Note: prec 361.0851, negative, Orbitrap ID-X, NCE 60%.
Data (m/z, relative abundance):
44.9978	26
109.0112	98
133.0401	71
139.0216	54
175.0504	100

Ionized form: [M+HCOO]-
Which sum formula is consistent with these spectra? C16H16N2O3S
Write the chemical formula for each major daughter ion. 175.0504 C9H7N2O2-, 133.0401 C7H5N2O-, 109.0112 C6H5S-
Substructures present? amide, benzene ring, thiophene
Top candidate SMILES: CC(=O)Nc1cccc(NC(=O)c2cc3c(s2)CCOC3)c1
